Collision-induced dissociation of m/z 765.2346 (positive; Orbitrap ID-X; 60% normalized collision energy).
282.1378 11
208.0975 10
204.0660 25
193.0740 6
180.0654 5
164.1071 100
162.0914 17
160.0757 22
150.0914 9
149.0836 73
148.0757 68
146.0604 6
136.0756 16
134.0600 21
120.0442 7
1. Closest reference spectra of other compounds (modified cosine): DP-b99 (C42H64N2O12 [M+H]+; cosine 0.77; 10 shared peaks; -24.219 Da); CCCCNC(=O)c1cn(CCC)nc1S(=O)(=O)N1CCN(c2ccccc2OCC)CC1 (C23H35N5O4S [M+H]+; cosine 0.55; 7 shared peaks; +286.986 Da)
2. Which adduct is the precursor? [M+H]+
3. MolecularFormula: C34H40N2O18
4. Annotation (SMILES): CC(=O)OCOC(=O)CN(CC(=O)OCOC(C)=O)c1ccccc1OCCOc1ccccc1N(CC(=O)OCOC(C)=O)CC(=O)OCOC(C)=O
5. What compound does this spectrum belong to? Bapta-am
